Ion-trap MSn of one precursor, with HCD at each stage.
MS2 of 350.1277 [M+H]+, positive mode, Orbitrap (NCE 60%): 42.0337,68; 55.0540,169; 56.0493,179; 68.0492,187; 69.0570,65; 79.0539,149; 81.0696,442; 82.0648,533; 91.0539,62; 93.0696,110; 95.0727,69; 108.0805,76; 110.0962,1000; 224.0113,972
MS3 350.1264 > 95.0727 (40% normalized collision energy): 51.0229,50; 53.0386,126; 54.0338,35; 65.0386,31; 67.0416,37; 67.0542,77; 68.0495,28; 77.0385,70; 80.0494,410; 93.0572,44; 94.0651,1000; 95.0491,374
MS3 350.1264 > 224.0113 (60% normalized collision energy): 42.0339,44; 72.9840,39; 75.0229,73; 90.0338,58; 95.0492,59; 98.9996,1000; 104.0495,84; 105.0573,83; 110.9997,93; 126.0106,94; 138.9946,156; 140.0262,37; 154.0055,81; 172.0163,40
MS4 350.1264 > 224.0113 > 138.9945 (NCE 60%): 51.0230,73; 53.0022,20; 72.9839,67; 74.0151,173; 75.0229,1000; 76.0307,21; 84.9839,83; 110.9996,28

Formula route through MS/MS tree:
C17H21ClN3O3+ -(C11H12ClN2O3)-> C6H9N+
C17H21ClN3O3+ -(C7H14N2)-> C10H7ClNO3+ -(C3H3NO2)-> C7H4ClO+
Question: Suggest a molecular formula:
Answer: C17H20ClN3O3
Question: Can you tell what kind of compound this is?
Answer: Organoheterocyclic compounds > Benzoxazines > Benzoxazinones
Question: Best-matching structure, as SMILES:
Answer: C1(=O)COc2c(C(=O)NC3CN4CCC3CC4)cc(Cl)cc2N1C
Question: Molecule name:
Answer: Azasetron
